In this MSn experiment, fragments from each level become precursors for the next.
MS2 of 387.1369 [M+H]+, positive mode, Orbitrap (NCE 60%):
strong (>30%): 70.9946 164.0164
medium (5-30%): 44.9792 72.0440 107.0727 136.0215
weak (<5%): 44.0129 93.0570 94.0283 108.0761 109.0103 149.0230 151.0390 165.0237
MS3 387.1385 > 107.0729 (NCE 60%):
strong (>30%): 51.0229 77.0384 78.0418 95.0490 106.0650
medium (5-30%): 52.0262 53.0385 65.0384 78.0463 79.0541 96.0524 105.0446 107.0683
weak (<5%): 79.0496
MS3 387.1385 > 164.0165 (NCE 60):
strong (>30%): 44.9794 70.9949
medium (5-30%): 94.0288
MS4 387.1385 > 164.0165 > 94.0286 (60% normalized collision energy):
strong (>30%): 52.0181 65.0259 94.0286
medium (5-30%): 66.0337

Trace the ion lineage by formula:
C20H23N2O4S+ -(C12H17NO3)-> C8H6NOS+
formula	C20H22N2O4S
smiles	CCN(CC)C(=O)c1ccc(OCc2csc(-c3ccco3)n2)c(OC)c1
